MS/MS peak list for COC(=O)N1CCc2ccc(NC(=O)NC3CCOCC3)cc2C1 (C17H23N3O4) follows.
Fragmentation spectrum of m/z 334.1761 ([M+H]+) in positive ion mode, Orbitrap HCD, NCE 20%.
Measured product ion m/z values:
BIG PEAKS [over 30%]	102.0910
MID-SIZE PEAKS [5 to 30%]	85.0644,149.1072,334.1766
SMALL PEAKS [up to 5%]	67.0539,233.0927,320.1615
